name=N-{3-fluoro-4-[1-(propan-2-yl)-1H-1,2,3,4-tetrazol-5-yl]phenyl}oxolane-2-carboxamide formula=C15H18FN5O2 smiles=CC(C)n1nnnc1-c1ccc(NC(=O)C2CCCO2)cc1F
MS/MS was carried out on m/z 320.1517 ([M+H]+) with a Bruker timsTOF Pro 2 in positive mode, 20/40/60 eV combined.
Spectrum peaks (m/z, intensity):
278.105	100 (C12H13FN5O2+)
137.052	46
235.088	44
320.152	19 (C15H19FN5O2+)
71.049	15 (C4H7O+)
180.069	12 (C7H7FN5+)
152.063	9
117.045	7
CCS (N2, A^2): 179.3
